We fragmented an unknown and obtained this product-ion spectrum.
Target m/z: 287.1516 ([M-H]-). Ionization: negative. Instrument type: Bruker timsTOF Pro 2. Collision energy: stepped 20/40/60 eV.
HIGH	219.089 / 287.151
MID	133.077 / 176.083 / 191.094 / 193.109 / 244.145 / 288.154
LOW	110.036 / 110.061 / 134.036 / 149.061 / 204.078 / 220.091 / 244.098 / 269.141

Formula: C15H20N4O2
Rdbe: 8
Smiles: CC(C)C#CC(=O)N1CCCCC1c1[nH]ncc1C(N)=O
